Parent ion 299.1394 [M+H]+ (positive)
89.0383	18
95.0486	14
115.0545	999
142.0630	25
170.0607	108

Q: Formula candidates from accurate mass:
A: C10H18N8OS (-1.0 ppm), C17H18N2O3 (+1.3 ppm), C11H24Cl2N4O (-2.0 ppm), C17H18F4 (-7.8 ppm), C15H17F3N2O (+9.5 ppm); 33 CHNOPSFCl formulas within 10 ppm
Q: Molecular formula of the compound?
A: C17H18N2O3
Q: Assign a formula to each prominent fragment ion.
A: 170.0607 C11H8NO+
Q: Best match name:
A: rac-(1R,2S)-2-(5-phenyl-1H-pyrrole-2-amido)cyclopentane-1-carboxylic acid
Q: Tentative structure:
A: O=C(NC1CCCC1C(=O)O)c1ccc(-c2ccccc2)[nH]1
Q: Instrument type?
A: Bruker timsTOF Pro 2
Q: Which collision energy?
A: 60 eV
Q: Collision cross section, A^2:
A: 173.4
